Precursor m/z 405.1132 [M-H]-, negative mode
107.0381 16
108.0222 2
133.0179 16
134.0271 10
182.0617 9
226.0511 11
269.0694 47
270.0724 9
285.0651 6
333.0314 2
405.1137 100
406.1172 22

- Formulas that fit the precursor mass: C19H22N2O6S (+1.5 ppm), C15H21F2N4O5P (-3.2 ppm), C15H24FN4O4PS (-8.7 ppm); 188 CHNOPSFCl formulas within 10 ppm
- Provide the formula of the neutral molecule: C19H22N2O6S
- MS2 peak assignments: 226.0511 C13H8NO3-; 133.0179 C7H3NO2-; 107.0381 C6H5NO-
- Any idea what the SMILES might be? CCN(CC)S(=O)(=O)c1ccc(O)c(NC(=O)c2cccc3c2OCCO3)c1
- Instrument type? Bruker timsTOF Pro 2
- Which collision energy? 20/40/60 eV combined
- Collision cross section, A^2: 199.1
